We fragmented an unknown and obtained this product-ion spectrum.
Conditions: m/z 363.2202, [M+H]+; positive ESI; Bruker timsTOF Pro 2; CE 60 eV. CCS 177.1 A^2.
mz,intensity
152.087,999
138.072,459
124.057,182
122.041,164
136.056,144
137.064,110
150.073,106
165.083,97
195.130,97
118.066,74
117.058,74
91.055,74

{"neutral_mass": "362.2118", "precursor_ion": "C19H28FN4O2+", "formula": "C19H27FN4O2", "rdbe": "8", "smiles": "CC(=O)N1CCC(NC(=O)N2CCN(c3ccccc3F)CC2C)CC1"}
